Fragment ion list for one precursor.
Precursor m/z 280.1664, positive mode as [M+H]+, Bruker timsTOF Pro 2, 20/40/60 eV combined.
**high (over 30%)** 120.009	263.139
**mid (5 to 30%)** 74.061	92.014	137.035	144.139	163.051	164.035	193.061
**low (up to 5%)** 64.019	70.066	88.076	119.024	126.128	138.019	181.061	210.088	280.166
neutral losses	H3N (ammonia) to 263.139
formula	C14H21N3O3
groups	amide, morpholine
smiles	CC(C)(C)C1CN(C(=O)c2ccc(C(N)=O)[nH]2)CCO1
